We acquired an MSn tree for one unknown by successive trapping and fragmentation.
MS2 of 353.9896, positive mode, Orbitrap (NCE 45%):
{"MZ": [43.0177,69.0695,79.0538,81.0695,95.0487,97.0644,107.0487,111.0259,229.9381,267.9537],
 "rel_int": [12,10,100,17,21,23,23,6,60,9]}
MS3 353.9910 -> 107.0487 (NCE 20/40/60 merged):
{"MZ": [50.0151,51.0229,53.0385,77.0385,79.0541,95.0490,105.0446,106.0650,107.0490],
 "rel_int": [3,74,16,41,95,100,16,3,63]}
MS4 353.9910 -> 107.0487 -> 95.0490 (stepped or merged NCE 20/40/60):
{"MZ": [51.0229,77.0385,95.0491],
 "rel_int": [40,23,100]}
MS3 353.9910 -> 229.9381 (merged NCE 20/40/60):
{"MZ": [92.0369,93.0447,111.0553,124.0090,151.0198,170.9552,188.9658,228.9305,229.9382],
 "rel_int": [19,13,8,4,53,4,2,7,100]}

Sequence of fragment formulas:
C13H13BrN3O2S+ -(C6H6BrN3OS)-> C7H7O+ -(C)-> C6H7O+
C13H13BrN3O2S+ -(C7H8O2)-> C6H5BrN3S+
{"adduct": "[M+H]+", "formula": "C13H12BrN3O2S", "smiles": "O=C1OC(CSc2nc3ncc(Br)cc3[nH]2)CC12CC2"}
